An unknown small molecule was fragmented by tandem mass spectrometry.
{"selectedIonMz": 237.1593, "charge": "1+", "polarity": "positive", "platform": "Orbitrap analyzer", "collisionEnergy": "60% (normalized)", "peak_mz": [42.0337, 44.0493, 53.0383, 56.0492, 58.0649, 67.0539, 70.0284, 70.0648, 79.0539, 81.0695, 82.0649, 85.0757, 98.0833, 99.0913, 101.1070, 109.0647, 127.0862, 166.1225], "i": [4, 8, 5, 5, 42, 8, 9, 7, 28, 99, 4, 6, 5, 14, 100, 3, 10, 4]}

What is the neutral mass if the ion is [M+H-H2O]+? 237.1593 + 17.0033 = 254.1626 Da.
Entry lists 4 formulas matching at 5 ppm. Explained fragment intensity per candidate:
C8H23ClN6O +1.6 ppm, 53%
C13H22N2O3 -1.8 ppm, 100%
C7H23N6O2P +2.3 ppm, 92%
Given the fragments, C13H22N2O3 is the most plausible formula (-1.8 ppm; RDBE 4).
With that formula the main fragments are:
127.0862 C6H11N2O+, loss of C7H10O
101.1070 C5H13N2+, loss of C8H8O2
99.0913 C5H11N2+, loss of C8H10O2
81.0695 C6H9+, loss of C7H12N2O2
79.0539 C6H7+, loss of C7H14N2O2
70.0284 C3H4NO+, loss of C10H17NO
58.0649 C3H8N+, loss of C10H13NO2
Substructures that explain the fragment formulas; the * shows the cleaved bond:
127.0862 *C(=O)N1CCN(C)CC1
101.1070 *N1CCN(C)CC1
99.0913 *N1CCN(C)CC1
81.0695 *CC1(*)CCCC1
Structure: CN1CCN(C(=O)CC2(C(=O)O)CCCC2)CC1 (C13H22N2O3).
